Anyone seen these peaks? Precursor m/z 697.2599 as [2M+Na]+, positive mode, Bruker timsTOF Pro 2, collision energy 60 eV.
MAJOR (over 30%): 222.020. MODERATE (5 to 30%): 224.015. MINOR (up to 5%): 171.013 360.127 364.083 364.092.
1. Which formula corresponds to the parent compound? C17H23NO4S
2. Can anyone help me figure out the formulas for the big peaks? 224.015 C11H7NNaOS+; 222.020 C8H9NNaO3S+
3. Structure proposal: COc1ccccc1S(=O)(=O)N1CC2(CCOCC2)C1C1CC1
4. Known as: 1-cyclopropyl-2-(2-methoxybenzenesulfonyl)-7-oxa-2-azaspiro[3.5]nonane
